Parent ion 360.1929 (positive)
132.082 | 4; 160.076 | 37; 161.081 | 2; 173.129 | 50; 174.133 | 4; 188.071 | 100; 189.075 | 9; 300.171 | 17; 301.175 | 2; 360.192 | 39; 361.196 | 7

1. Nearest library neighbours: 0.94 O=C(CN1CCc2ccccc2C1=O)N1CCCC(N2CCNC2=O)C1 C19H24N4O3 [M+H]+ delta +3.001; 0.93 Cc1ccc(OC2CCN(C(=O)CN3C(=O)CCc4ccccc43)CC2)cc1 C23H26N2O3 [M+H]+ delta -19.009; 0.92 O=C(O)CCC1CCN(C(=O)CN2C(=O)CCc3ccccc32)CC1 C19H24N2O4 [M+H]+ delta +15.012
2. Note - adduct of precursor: [M+H]+
3. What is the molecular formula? C19H25N3O4
4. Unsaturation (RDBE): 9
5. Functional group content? carboxylic acid, amide, lactam, tertiary amine, benzene ring, piperazine
6. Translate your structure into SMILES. CC(CC(=O)O)N1CCN(C(=O)CN2C(=O)CCc3ccccc32)CC1
7. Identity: 3-{4-[2-(2-oxo-1,2,3,4-tetrahydroquinolin-1-yl)acetyl]piperazin-1-yl}butanoic acid
8. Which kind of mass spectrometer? Bruker timsTOF Pro 2
9. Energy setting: 20 eV
10. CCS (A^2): 185.4
